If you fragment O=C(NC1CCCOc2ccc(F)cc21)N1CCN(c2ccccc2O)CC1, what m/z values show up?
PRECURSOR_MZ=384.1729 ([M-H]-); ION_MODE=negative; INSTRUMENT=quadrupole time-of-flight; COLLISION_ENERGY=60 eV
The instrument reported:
-----
177.103, 100 (C10H13N2O-)
107.038, 72 (C6H5NO-)
108.045, 38 (C6H6NO-)
120.045, 17 (C7H6NO-)
175.087, 5 (C10H11N2O-)
118.031, 4
93.035, 3 (C6H5O-)
-----
Ion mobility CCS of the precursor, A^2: 186.4
